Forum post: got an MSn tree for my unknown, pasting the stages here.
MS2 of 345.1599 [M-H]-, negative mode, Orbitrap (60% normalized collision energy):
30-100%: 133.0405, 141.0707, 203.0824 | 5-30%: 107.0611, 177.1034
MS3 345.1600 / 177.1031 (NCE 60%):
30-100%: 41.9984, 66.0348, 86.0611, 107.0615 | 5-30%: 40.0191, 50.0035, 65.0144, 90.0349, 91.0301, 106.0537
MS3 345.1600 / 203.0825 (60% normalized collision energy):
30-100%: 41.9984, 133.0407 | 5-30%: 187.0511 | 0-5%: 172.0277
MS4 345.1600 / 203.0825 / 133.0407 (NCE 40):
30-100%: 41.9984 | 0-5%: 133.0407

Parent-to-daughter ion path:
C22H21N2O2-, minus C12H8O gives C10H13N2O-
C22H21N2O2-, minus C11H10 gives C11H11N2O2-, minus C4H6O gives C7H5N2O-
- What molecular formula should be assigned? C22H22N2O2
- SMILES: CC(C)C(=O)Nc1cccc(NC(=O)Cc2cccc3ccccc23)c1
